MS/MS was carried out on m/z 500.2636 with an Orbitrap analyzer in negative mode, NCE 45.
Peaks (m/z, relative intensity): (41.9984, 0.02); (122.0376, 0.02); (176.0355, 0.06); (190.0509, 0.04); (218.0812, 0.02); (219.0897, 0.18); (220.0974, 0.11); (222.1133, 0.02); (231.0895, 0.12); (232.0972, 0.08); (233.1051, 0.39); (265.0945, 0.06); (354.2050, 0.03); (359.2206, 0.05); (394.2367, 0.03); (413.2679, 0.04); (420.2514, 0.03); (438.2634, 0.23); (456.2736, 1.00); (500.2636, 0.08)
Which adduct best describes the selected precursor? [M-H]-
Best-fit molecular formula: C28H39NO7
Which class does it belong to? Organic acids and derivatives > Carboxylic acids and derivatives > Amino acids, peptides, and analogues
Propose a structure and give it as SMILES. CC(C)C(C(=O)O)N1Cc2c(cc(O)c3c2OC2(C3)C(C)CCC3C(C)(C)C(O)C(O)CC32C)C1=O
